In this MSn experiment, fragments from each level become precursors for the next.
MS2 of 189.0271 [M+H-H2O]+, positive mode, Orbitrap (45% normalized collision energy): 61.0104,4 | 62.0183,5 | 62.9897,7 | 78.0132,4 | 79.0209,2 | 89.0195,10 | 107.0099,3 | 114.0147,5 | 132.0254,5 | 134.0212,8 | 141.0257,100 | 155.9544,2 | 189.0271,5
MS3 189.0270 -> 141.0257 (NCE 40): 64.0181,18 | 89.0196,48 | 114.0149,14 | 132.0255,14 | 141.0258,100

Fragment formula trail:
C7H4F3N2O+ -(CHFO)-> C6H3F2N2+
Question: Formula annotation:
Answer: C7H5F3N2O2
Question: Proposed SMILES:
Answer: Nc1nccc(C(F)(F)F)c1C(=O)O
Question: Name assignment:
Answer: 2-AMINO-4-(TRIFLUOROMETHYL)NICOTINIC ACID
